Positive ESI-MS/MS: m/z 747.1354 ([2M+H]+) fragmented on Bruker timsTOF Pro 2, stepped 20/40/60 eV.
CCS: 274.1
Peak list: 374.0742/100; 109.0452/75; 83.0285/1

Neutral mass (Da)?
373.0645
Identify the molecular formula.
C16H12FN5O3S
Notable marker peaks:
109.0452 = fluorobenzyl
Predicted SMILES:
O=C(NCc1ccc(F)cc1)c1nc2n(n1)-c1ccccc1S(=O)(=O)N2
